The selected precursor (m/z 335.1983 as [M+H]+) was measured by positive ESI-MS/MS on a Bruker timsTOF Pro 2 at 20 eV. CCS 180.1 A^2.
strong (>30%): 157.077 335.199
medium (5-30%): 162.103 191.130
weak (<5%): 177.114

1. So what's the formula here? C19H22N6
2. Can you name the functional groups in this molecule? secondary amine; benzene ring; pyrrolidine; pyrazole
3. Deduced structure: c1ccc(-n2cc(CNCC3CCCN3c3cccnn3)cn2)cc1
